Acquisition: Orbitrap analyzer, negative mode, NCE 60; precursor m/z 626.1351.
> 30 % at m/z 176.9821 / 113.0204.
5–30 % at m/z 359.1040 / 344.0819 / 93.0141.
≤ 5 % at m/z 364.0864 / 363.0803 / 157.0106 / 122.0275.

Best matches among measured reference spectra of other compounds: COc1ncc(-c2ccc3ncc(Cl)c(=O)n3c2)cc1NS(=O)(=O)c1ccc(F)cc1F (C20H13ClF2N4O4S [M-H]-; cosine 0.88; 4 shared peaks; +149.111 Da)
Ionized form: [M-H]-
Suggest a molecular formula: C29H27F2N5O5S2
Which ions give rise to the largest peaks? 122.0275 C3H8NO2S-, 93.0141 C6H2F-
Structure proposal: COc1ncc(-c2ccc3nccc(C#CCN4CCN(S(C)(=O)=O)CC4)c3c2)cc1NS(=O)(=O)c1ccc(F)cc1F
